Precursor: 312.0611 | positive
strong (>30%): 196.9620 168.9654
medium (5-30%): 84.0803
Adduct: [M+H-H2O]+
Formula: C14H20BrNO3
Fragments: 168.9654 C7H6Br+, 84.0803 C5H10N+
Smiles: C(C)(O)(CCOC)CNC(=O)c1ccc(Br)c(C)c1
Instrument: Bruker timsTOF Pro 2
Collision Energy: 40 eV
Ccs: 164.1
